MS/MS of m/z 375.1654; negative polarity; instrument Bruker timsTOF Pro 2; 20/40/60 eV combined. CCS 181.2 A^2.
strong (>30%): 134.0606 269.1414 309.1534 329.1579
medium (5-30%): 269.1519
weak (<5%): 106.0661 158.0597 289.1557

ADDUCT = [M+HCOO]-
CANDIDATE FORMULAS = C15H21F3N4O (+1.4 ppm), C14H26ClF3N2O (-4.2 ppm), C16H30Cl2F2 (-6.3 ppm), C14H29Cl2FN2O (+9.4 ppm); 43 CHNOPSFCl formulas within 10 ppm
FORMULA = C15H21F3N4O
SMILES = O=C(NCCc1nnc2n1CCC2)C1CCCCC1C(F)(F)F
